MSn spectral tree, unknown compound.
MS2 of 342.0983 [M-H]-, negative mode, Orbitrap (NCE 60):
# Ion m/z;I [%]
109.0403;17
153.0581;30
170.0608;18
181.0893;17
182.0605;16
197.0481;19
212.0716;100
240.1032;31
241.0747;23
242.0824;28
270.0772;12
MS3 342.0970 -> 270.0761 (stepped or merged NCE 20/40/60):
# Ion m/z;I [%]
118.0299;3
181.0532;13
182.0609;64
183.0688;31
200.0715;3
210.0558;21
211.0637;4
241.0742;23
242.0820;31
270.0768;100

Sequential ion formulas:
C18H16NO6- -(C3H4O2)-> C15H12NO4-
Proposed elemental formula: C18H17NO6
Identify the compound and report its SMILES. COC(=O)c1cc(-c2cc3c(cc2C(=O)O)OCO3)n2c1CCCC2
